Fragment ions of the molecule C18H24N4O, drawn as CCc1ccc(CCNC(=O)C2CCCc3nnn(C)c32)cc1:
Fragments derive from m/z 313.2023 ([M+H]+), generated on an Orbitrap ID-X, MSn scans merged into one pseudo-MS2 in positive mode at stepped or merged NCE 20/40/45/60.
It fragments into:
136.0868:1.00 = C7H10N3+
313.2023:0.64 = C18H25N4O+
137.0946:0.40 = C7H11N3+
164.0818:0.36 = C8H10N3O+
108.0806:0.25 = C7H10N+
93.0572:0.15 = C6H7N+
105.0697:0.15 = C8H9+
133.1011:0.14 = C10H13+
66.0463:0.12 = C5H6+
67.0541:0.12 = C5H7+
110.0963:0.11 = C7H12N+
65.0385:0.07 = C5H5+
